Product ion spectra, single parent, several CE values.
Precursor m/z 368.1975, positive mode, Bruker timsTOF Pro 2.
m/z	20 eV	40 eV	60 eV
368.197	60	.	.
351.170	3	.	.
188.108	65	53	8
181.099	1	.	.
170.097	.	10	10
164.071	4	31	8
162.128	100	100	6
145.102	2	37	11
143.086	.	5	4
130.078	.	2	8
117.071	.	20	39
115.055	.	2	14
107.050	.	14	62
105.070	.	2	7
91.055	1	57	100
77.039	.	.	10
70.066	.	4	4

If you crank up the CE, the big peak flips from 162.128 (C11H16N+) to 91.055 (C7H7+).
Q: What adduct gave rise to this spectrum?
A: [M+H]+
Q: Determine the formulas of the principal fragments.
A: 188.108 C12H14NO+, 170.097 C12H12N+, 164.071 C9H10NO2+, 162.128 C11H16N+, 145.102 C11H13+, 117.071 C9H9+, 115.055 C9H7+, 107.050 C7H7O+
Q: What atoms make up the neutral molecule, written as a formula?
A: C21H25N3O3
Q: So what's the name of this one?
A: 2-benzyl-N-{[3-(carbamoylmethoxy)phenyl]methyl}pyrrolidine-1-carboxamide
Q: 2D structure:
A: c1cc(CNC(=O)N2CCCC2Cc2ccccc2)cc(OCC(N)=O)c1
